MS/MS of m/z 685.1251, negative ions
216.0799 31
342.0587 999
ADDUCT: [2M-H]-
FORMULA: C13H17N3O4S2
GROUPS: carboxylic acid; sulfonamide; thiophene; pyrazole
SMILES: c1sc(S(=O)(=O)Nc2ccn(CCC(C)C)n2)cc1C(=O)O
INSTRUMENT: Bruker timsTOF Pro 2
COLLISION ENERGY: 20 eV
CCS: 235.4
